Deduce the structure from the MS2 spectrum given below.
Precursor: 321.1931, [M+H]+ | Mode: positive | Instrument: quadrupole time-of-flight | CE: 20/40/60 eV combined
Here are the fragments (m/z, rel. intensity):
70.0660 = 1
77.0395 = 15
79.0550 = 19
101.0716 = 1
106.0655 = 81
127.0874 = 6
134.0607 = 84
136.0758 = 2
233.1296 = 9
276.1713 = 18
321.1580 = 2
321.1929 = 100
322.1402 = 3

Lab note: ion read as [M+H]+, so M = 321.1931 - 1.0073 = 320.1858 Da.
Against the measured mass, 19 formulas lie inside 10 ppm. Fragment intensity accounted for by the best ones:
C9H24N10OS +0.9 ppm, 64%
C16H24N4O3 +3.1 ppm, 99%
C21H24N2O -9.5 ppm, 88%
Unlike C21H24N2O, C16H24N4O3 can explain m/z 276.1713, namely as C15H22N3O2+.
Consensus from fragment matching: C16H24N4O3 (+3.1 ppm error, RDBE 7).
Proposed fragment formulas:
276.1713 C15H22N3O2+, loss of formamide (or NH3 + CO) (CH3NO)
233.1296 C13H17N2O2+, loss of C3H8N2O
134.0607 C8H8NO+, loss of C8H17N3O2
106.0655 C7H8N+, loss of C9H17N3O3
77.0395 C6H5+, loss of C10H20N4O3
In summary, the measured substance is Cc1ccc(C(=O)N2CCOC(CN(C)CC(N)=O)C2)c(C)n1, of composition C16H24N4O3.
Stereoisomers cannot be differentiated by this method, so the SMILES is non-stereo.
